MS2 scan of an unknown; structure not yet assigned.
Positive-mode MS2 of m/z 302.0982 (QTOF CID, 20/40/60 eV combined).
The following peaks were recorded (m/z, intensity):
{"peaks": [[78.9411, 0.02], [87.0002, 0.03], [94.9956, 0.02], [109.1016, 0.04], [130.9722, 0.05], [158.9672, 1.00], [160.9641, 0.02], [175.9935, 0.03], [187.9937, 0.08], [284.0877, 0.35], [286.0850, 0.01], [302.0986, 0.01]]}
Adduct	[M+H]+
Formula	C14H20ClNO2S
Smiles	CCCC1(O)CCN(C(=O)c2scc(C)c2Cl)CC1
